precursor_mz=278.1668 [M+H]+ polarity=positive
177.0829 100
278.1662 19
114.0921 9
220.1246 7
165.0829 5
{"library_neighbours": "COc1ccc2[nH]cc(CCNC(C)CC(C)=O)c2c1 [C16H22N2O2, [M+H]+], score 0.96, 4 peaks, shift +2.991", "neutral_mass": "277.1590", "formula": "C15H20FN3O", "fragments": "220.1246 C12H15FN3+; 177.0829 C10H10FN2+; 165.0829 C9H10FN2+; 114.0921 C6H12NO+", "smiles": "C(O)CN(Cc1nc2cc(F)ccc2n1CC)C1CC1", "instrument": "Bruker timsTOF Pro 2", "collision_energy": "20 eV", "ccs": "161.9"}
